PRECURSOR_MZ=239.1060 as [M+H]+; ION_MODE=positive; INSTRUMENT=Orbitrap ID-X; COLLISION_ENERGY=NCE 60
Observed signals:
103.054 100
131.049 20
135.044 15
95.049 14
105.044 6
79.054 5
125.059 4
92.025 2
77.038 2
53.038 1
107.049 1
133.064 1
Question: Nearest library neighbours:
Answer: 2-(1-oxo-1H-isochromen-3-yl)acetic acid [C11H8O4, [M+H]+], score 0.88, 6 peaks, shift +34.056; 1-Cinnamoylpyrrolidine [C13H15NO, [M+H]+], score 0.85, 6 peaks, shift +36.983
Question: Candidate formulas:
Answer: C8H18N2O4S (0.0 ppm), C11H14F4O (+2.7 ppm), C16H14O2 (-2.8 ppm), C7H16FN4O2P (-3.2 ppm), C9H11FN6O (+3.7 ppm); 8 CHNOPSFCl formulas within 5 ppm
Question: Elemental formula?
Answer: C16H14O2
Question: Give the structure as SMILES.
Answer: COc1ccc(C(=O)C=Cc2ccccc2)cc1
Question: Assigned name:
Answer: 4'-Methoxychalcone
